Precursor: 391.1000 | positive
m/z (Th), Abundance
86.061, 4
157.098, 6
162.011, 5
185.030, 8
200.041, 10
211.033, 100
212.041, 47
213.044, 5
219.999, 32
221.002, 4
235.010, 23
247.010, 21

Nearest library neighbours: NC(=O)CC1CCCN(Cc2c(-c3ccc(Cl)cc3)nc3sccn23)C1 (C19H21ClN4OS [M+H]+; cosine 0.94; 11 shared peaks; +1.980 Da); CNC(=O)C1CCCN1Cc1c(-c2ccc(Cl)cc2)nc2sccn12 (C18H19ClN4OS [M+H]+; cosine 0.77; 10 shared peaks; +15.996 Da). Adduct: [M+H]+. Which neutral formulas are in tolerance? C12H15FN6O8 (-2.1 ppm), C18H19ClN4O2S (+2.6 ppm), C9H18ClF2N8O3P (+8.0 ppm); 187 CHNOPSFCl formulas within 10 ppm. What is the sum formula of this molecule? C18H19ClN4O2S. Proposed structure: CNC(=O)C1CN(Cc2c(-c3ccc(Cl)cc3)nc3sccn23)CCO1. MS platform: Bruker timsTOF Pro 2. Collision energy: 60 eV. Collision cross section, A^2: 190.5.
